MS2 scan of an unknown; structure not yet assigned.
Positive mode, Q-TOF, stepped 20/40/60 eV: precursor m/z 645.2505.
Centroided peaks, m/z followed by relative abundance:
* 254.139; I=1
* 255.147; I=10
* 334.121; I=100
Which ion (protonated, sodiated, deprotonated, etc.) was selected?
[2M+Na]+
m/z 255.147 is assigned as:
C14H20N2NaO+
Candidate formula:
C14H21N3O3S
Give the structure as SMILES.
N(C(=O)C(CC)CC)c1ccc2c(c1)N(S(N)(=O)=O)CC2
